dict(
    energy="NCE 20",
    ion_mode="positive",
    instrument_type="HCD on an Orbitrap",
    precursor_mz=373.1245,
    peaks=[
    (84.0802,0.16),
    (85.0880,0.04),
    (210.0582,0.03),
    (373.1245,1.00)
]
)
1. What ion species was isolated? [M+H]+
2. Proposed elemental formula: C16H24N2O4S2
3. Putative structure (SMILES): O=S(=O)(c1cccc(S(=O)(=O)N2CCCCC2)c1)N1CCCCC1
